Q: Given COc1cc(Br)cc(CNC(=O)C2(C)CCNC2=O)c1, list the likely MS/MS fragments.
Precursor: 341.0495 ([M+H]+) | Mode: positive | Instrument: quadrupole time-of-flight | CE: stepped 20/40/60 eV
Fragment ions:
BIG PEAKS, >30%: 198.9759 [C8H8BrO+]. MID-SIZE PEAKS, 5-30%: 341.0500 [C14H18BrN2O3+]	168.9654 [C7H6Br+]	91.0546 [C7H7+]	90.0467 [C7H6+]. SMALL PEAKS, <5%: 120.0578 [C8H8O+]	92.0620 [C7H8+]	89.0389 [C7H5+].
CCS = 176.1
